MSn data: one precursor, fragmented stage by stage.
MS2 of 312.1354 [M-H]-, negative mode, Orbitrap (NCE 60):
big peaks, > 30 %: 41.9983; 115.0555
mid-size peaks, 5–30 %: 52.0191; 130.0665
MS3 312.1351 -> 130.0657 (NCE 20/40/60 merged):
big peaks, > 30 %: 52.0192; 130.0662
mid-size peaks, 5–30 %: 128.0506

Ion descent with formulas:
C17H18N3O3- -(C8H10N2O3)-> C9H8N-
formula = C17H19N3O3
smiles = CCn1ccc(CC(=O)NC2CC(C(=O)O)c3ccccc32)n1
